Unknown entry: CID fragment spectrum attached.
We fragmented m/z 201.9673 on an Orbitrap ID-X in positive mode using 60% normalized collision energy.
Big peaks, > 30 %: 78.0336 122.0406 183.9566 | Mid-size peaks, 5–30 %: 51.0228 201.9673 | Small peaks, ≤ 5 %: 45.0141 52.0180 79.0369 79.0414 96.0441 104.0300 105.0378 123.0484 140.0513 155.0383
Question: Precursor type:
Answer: [M+H]+
Question: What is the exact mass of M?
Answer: 200.9597
Question: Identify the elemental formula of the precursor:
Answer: C5H6BBrNO2+
Question: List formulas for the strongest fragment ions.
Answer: 183.9566 C5H4BBrNO+; 122.0406 C5H5BNO2+; 78.0336 C5H4N+; 45.0141 BH2O2+
Question: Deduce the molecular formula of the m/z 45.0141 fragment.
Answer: BH2O2+
Question: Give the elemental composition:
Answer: C5H5BBrNO2
Question: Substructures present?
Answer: pyridine, aryl bromide
Question: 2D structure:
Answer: c1(B(O)O)ccc(Br)nc1
